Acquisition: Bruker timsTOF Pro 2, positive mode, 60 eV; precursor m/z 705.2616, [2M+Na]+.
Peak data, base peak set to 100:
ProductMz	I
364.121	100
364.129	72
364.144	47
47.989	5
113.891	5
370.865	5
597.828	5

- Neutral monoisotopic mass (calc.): 341.1351
- What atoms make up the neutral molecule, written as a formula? C16H18F3N3O2
